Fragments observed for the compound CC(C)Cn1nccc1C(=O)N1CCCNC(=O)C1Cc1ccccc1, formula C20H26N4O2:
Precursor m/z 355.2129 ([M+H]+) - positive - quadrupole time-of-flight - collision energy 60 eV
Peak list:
152.0837	8	C7H10N3O+
151.0875	13	C8H11N2O+
133.0772	5	C8H9N2+
124.0515	14	C5H6N3O+
105.0708	17	C8H9+
97.0405	3	C4H5N2O+
95.0249	100	C4H3N2O+
94.0409	8	C4H4N3+
CCS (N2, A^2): 181.2
